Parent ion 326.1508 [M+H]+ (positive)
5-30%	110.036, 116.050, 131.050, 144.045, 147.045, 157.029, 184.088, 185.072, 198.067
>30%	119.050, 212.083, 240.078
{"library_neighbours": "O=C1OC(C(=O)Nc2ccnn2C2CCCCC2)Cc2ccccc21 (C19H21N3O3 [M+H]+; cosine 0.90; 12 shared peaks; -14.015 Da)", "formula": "C18H19N3O3", "precursor_ion": "C18H20N3O3+", "fragments": "240.078 C13H10N3O2+, 212.083 C12H10N3O+, 198.067 C11H8N3O+, 144.045 C9H6NO+, 119.050 C8H7O+", "smiles": "O=C1OC(C(=O)Nc2ccnn2C2CCCC2)Cc2ccccc21", "instrument": "Bruker timsTOF Pro 2", "collision_energy": "40 eV", "ccs": "176.4"}
